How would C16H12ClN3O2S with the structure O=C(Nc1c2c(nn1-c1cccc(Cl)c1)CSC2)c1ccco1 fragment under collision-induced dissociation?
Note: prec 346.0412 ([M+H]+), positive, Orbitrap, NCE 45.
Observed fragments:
LARGE, 30-100%	95.0124 [C5H3O2+]
MEDIUM, 5-30%	300.0543 [C15H11ClN3O2+] / 235.0095 [C11H8ClN2S+]
SMALL, 0-5%	346.0416 [C16H13ClN3O2S+] / 232.0275 [C11H7ClN3O+]
